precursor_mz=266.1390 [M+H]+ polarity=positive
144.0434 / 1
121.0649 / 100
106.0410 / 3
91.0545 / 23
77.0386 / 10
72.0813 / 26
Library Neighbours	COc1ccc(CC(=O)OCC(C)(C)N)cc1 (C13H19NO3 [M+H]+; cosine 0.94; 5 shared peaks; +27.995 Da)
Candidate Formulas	C14H19NO4 (+1.2 ppm), C15H20FNS (+6.3 ppm), C12H24FNS2 (-6.4 ppm), C7H16FN7O3 (+7.0 ppm); 12 CHNOPSFCl formulas within 10 ppm
Formula	C14H19NO4
Diagnostic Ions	91.0545 = benzyl/tropylium, 77.0386 = phenyl, 72.0813 = valine immonium
Groups	carboxylic acid; amide; methoxy; benzene ring
Smiles	COc1cccc(CC(=O)NC(C(=O)O)C(C)C)c1
Instrument	Bruker timsTOF Pro 2
Collision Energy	40 eV
Ccs	160.5
